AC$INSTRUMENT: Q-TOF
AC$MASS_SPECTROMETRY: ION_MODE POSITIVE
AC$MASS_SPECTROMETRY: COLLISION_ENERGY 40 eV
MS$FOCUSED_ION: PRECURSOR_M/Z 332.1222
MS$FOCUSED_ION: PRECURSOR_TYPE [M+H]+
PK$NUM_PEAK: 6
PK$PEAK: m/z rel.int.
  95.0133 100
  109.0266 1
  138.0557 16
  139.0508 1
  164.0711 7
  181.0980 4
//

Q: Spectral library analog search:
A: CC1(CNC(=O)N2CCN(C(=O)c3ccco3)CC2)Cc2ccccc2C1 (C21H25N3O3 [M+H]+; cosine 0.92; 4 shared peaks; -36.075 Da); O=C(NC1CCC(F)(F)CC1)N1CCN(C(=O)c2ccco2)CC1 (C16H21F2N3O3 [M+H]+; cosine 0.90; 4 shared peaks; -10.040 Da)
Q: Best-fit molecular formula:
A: C14H16F3N3O3
Q: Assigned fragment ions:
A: 164.0711 C9H10NO2+; 95.0133 C5H3O2+
Q: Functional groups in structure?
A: amide; urea; piperazine; furan; trifluoromethyl
Q: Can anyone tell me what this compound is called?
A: 4-(furan-2-carbonyl)-N-[1-(trifluoromethyl)cyclopropyl]piperazine-1-carboxamide
Q: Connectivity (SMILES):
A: O=C(NC1(C(F)(F)F)CC1)N1CCN(C(=O)c2ccco2)CC1
